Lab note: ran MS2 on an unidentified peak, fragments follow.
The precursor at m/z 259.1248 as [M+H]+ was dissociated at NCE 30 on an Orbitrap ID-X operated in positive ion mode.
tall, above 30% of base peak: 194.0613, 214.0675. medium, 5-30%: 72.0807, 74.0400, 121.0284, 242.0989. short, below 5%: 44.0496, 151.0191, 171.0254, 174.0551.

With [M+H]+ as the ion type, we get M = 259.1248 - 1.0073 = 258.1175.
Formula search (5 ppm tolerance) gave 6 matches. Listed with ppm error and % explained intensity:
C7H17ClF2N6 +1.5 ppm, 8%
C12H16F2N2O2 -1.8 ppm, 56%
C15H15FN2O +2.6 ppm, 8%
C13H20FO2P -3.8 ppm, 8%
With C12H16F2N2O2, the peak at m/z 171.0254 becomes C8H5F2O2+; with C7H17ClF2N6 it stays unassigned.
Fragment-based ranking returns C12H16F2N2O2; error = -1.8 ppm, RDBE = 5.
MS2 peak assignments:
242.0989 C12H14F2NO2+, loss of ammonia (H3N)
214.0675 C10H10F2NO2+, loss of dimethylamine or ethylamine (C2H7N)
194.0613 C10H9FNO2+, loss of C2H8FN
121.0284 C7H5O2+, loss of C5H12F2N2
72.0807 C4H10N+, loss of C8H7F2NO2
Fragment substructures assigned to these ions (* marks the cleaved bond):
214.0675 *CCNC(=O)c1ccccc1OC(F)F
121.0284 *Oc1ccccc1C(*)=O
72.0807 *CCNCC
We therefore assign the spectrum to CCNCCNC(=O)c1ccccc1OC(F)F, a compound of formula C12H16F2N2O2.
